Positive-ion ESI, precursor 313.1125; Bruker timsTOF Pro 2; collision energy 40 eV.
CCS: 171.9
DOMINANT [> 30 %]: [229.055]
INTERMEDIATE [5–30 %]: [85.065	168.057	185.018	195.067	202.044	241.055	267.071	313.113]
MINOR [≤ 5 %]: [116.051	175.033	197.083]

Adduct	[M+H]+
Neutral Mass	312.1045
Precursor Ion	C16H17N4OS+
Fragments	267.071 C14H11N4S+, 241.055 C12H9N4S+, 229.055 C11H9N4S+, 202.044 C10H8N3S+, 195.067 C11H7N4+, 85.065 C5H9O+
Formula	C16H16N4OS
Rdbe	11
Groups	thioether; benzene ring; pyrazole; pyrimidine
Smiles	c1ccc(-n2ncc3c(SCC4CCCO4)ncnc32)cc1
Name	4-{[(oxolan-2-yl)methyl]sulfanyl}-1-phenyl-1H-pyrazolo[3,4-d]pyrimidine
